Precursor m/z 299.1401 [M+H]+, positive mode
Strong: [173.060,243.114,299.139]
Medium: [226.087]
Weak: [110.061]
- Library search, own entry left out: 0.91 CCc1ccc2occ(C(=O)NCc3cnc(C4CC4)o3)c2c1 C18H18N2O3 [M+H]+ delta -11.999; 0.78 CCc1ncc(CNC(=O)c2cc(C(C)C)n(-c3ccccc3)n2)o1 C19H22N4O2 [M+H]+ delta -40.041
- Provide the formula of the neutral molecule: C17H18N2O3
- Which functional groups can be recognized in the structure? amide, benzene ring, furan
- Which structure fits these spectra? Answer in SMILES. CCc1ccc2occ(C(=O)NCc3cnc(CC)o3)c2c1
- Which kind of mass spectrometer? Bruker timsTOF Pro 2
- Which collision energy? 20 eV
- Collision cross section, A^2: 180.8
